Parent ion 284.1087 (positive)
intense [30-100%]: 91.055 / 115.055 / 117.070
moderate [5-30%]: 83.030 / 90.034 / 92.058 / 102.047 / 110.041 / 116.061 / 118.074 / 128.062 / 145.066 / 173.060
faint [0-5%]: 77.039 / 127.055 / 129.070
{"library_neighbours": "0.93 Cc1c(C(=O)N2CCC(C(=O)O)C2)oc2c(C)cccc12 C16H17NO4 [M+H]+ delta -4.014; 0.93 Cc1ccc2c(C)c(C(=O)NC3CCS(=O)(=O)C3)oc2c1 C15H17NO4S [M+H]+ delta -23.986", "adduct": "[M+H]+", "candidate_formulas": "C9H16ClF2N5O (+1.0 ppm), C17H14FNO2 (+2.0 ppm), C9H18FN3O4S (+4.3 ppm); 27 CHNOPSFCl formulas within 10 ppm", "formula": "C17H14FNO2", "fragments": "173.060 C11H9O2+, 128.062 C10H8+, 127.055 C10H7+, 117.070 C9H9+, 115.055 C9H7+, 110.041 C6H5FN+, 102.047 C8H6+, 90.034 C6H4N+", "rdbe": "11", "smiles": "Cc1ccc2oc(C(=O)Nc3ccccc3F)c(C)c2c1", "instrument": "Bruker timsTOF Pro 2", "collision_energy": "60 eV", "ccs": "164.6"}
